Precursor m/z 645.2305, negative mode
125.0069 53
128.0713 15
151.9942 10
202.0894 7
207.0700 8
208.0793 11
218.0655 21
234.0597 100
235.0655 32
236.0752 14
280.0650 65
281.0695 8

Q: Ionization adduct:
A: [2M-H]-
Q: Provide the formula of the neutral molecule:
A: C16H21NO4S
Q: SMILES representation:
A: CC(C)S(=O)c1ccc(C(=O)N2CCCCC2C(=O)O)cc1
Q: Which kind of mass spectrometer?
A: Bruker timsTOF Pro 2
Q: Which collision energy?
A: 60 eV
Q: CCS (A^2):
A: 245.4
